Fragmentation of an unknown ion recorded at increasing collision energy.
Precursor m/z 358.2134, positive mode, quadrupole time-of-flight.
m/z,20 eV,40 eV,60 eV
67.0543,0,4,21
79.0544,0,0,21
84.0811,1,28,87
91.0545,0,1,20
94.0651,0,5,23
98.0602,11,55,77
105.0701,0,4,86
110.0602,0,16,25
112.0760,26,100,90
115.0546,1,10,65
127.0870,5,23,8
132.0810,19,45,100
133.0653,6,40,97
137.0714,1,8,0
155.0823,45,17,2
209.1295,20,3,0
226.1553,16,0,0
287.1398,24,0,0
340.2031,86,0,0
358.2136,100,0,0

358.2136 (C20H28N3O3+) is most intense at low collision energy but is overtaken by 132.0810 (C9H10N+) at high collision energy.
{"adduct": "[M+H]+", "fragments": "340.2031 C20H26N3O2+; 287.1398 C16H19N2O3+; 226.1553 C11H20N3O2+; 209.1295 C11H17N2O2+; 155.0823 C7H11N2O2+; 133.0653 C9H9O+; 132.0810 C9H10N+; 127.0870 C6H11N2O+", "formula": "C20H27N3O3", "smiles": "O=C(NC1c2ccccc2CC1O)C1CCN(C(=O)N2CCCC2)CC1", "name": "N-(2-hydroxy-2,3-dihydro-1H-inden-1-yl)-1-(pyrrolidine-1-carbonyl)piperidine-4-carboxamide"}
